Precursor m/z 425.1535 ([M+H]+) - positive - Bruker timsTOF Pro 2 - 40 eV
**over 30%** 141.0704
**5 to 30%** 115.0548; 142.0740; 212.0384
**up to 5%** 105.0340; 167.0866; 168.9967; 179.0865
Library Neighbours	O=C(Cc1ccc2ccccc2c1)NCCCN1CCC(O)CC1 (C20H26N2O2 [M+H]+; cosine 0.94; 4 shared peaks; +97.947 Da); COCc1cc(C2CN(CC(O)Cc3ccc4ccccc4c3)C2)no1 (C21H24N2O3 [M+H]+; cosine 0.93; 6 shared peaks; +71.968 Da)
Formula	C23H24N2O4S
Fragments	212.0384 C9H10NO3S+; 168.9967 C7H5O3S+; 167.0866 C13H11+; 141.0704 C11H9+
Smiles	CCNS(=O)(=O)c1cccc(C(=O)N2CC(OCc3cccc4ccccc34)C2)c1
